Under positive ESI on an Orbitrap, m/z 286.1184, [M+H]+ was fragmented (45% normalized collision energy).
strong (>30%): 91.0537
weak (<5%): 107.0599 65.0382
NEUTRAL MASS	285.1113
CANDIDATE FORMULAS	C15H15N3O3 (-0.8 ppm), C12H19ClF3NO (+1.4 ppm), C9H16N7O2P (+2.9 ppm), C9H21Cl2N5O (-4.2 ppm); 15 CHNOPSFCl formulas within 5 ppm
FORMULA	C15H15N3O3
FRAGMENTS	91.0537 C7H7+
GROUPS	carboxylic acid; amide; benzene ring
SMILES	O=C(O)CCN(Cc1ccccc1)C(=O)c1ccnnc1
